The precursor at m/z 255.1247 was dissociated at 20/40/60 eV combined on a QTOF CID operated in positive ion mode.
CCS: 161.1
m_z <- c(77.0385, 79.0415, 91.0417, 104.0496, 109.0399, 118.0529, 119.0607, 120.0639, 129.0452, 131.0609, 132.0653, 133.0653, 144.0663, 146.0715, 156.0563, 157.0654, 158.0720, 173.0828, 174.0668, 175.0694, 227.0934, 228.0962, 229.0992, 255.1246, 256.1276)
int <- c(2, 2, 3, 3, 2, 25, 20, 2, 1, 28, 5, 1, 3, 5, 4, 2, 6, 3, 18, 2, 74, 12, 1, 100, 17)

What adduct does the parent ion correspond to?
[M+H]+
From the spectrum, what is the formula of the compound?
C14H14N4O
Proposed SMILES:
c1ccc2c(c1)ncn2Cc1noc(C2CCC2)n1
